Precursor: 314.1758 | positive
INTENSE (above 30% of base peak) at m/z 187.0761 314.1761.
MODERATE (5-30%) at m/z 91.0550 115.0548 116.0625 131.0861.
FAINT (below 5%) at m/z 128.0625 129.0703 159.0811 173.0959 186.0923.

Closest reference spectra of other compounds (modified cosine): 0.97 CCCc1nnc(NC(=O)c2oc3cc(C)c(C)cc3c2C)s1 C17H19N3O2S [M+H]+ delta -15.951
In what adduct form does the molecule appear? [M+H]+
Which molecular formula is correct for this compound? C19H23NO3
Peak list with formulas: 187.0761 C12H11O2+, 131.0861 C10H11+, 116.0625 C9H8+, 115.0548 C9H7+, 91.0550 C7H7+
Structure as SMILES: Cc1ccc(C)c2c(C)c(C(=O)N3CC4(CCOCC4)C3)oc12
Which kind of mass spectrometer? Bruker timsTOF Pro 2
Energy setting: stepped 20/40/60 eV
CCS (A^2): 179.0
